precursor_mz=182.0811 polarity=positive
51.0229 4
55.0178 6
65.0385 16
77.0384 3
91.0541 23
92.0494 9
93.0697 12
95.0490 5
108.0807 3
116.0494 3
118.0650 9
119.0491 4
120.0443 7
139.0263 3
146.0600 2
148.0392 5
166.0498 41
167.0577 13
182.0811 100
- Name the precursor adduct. [M+H]+
- Assigned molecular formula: C9H11NO3
- Which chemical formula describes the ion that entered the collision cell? C9H12NO3+
- Which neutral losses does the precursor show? CH3 (a methyl radical) to 167.0577
- SMILES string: CC(C)c1cc(C(=O)O)cc(=O)[nH]1
- Instrument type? Orbitrap ID-X, MSn scans merged into one pseudo-MS2
- Which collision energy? NCE 20/40/45/60 merged
